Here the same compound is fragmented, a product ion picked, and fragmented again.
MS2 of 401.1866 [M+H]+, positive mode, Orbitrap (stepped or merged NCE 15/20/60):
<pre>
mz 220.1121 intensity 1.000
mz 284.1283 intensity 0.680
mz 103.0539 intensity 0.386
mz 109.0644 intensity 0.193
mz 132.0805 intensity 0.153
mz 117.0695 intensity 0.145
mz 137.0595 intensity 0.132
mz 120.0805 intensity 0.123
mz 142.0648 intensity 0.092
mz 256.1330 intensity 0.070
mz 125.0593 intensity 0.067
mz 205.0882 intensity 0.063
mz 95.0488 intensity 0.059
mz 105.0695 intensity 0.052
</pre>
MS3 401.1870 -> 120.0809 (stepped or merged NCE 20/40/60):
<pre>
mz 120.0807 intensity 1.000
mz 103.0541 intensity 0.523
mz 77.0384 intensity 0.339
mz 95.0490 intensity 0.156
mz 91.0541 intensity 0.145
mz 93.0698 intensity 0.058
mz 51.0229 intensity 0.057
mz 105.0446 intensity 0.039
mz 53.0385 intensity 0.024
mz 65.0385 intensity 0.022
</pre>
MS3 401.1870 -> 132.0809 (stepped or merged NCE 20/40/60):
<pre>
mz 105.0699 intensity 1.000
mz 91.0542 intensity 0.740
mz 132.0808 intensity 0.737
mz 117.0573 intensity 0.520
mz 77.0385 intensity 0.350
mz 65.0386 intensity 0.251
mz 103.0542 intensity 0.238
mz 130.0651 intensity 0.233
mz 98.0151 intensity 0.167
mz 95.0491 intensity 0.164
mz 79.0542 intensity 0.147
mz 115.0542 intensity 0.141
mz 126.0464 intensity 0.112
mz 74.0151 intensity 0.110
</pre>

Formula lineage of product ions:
C25H25N2O3+ -(C17H15NO3)-> C8H10N+
C25H25N2O3+ -(C16H15NO3)-> C9H10N+
- Based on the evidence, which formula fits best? C25H24N2O3
- SMILES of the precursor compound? COc1ccc(OCC(=O)NCC(c2ccccc2)c2c[nH]c3ccccc23)cc1
